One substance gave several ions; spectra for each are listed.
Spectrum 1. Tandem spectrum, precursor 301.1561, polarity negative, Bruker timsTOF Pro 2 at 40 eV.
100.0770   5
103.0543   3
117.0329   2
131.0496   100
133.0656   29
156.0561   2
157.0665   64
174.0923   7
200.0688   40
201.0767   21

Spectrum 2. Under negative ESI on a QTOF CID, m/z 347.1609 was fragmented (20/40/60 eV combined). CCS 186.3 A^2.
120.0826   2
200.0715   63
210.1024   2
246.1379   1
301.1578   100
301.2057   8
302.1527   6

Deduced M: 302.1634 from 301.1561 as [M-H]-; 302.1627 from 347.1609 as [M+HCOO]-.
Q: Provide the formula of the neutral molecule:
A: C17H22N2O3
Q: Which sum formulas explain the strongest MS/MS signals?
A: from the [M-H]- precursor, 174.0923 C11H12NO-, 157.0665 C11H9O-, 133.0656 C9H9O-, 131.0496 C9H7O-, 100.0770 C5H10NO-
Q: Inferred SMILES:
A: Cc1c(C(C)NC(=O)N2CCCC2CO)oc2ccccc12
